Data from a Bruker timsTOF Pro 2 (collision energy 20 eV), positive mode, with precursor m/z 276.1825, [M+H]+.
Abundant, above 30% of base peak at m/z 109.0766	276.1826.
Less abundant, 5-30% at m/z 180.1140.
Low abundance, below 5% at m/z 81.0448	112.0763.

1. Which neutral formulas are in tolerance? C11H22FN5O2 (-1.9 ppm), C14H21N5O (+2.2 ppm), C13H26ClN3O (-4.4 ppm), C9H21F4N5 (+7.0 ppm); 7 CHNOPSFCl formulas within 10 ppm
2. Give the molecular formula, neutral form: C14H21N5O
3. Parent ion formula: C14H22N5O+
4. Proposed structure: CCn1ccnc1CN1CCOC(Cn2cccn2)C1
5. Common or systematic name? 4-[(1-ethyl-1H-imidazol-2-yl)methyl]-2-[(1H-pyrazol-1-yl)methyl]morpholine
